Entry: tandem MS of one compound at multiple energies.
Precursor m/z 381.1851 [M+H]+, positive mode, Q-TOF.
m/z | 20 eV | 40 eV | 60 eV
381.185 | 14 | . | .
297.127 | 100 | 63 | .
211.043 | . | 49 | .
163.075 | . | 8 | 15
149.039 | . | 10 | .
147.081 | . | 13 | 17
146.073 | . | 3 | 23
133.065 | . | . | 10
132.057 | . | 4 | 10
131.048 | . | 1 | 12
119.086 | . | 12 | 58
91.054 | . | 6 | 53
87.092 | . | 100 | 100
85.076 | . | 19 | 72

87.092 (C4H11N2+) becomes the base peak at high energy, while 297.127 (C14H21N2O3S+) holds that role at low energy.
{"fragments": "297.127 C14H21N2O3S+, 211.043 C10H11O3S+, 147.081 C10H11O+, 146.073 C10H10O+, 133.065 C9H9O+, 131.048 C9H7O+, 119.086 C9H11+, 91.054 C7H7+", "formula": "C19H28N2O4S", "smiles": "CC1(C)Cc2cccc(S(=O)(=O)N3CCN(C(=O)C(C)(C)C)CC3)c2O1", "name": "1-{4-[(2,2-dimethyl-2,3-dihydro-1-benzofuran-7-yl)sulfonyl]piperazin-1-yl}-2,2-dimethylpropan-1-one"}
